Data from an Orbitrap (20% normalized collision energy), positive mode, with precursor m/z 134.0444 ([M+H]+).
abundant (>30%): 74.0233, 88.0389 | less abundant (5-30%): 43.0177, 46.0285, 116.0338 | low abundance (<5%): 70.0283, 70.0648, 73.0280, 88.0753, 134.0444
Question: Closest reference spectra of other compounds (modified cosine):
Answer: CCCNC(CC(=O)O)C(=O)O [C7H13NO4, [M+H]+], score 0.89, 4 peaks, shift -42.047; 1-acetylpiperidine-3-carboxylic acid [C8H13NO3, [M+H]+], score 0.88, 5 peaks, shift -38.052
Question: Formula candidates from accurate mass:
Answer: C4H7NO4 (-2.9 ppm)
Question: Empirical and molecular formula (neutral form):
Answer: C4H7NO4
Question: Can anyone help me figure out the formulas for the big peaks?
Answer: 116.0338 C4H6NO3+, 88.0389 C3H6NO2+, 74.0233 C2H4NO2+, 73.0280 C3H5O2+, 46.0285 CH4NO+, 43.0177 C2H3O+
Question: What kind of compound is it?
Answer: Carboxylic acids and derivatives / Amino acids, peptides, and analogues
Question: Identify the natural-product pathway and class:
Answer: Amino acids and Peptides > Small peptides
Question: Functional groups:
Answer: carboxylic acid, primary amine
Question: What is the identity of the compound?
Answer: L-aspartic acid
Question: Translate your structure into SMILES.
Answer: NC(CC(=O)O)C(=O)O
Question: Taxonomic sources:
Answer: Caenorhabditis elegans, Homo sapiens, Escherichia coli, among others
